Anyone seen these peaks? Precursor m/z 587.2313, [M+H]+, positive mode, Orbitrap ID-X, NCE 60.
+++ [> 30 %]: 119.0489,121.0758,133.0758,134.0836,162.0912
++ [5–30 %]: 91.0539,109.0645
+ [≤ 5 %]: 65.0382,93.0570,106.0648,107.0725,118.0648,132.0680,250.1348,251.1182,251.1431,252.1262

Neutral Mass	586.2250
Formula	C32H34N4O5S
Precursor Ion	C32H35N4O5S+
Fragments	162.0912 C10H12NO+; 134.0836 C8H10N2+; 119.0489 C8H7O+
Name	Orexin 2 Receptor Agonist
Smiles	COc1ccc(-c2cccc(C(=O)N(C)C)c2)cc1S(=O)(=O)Nc1cccc(NCCNC(=O)c2cccc(C)c2)c1
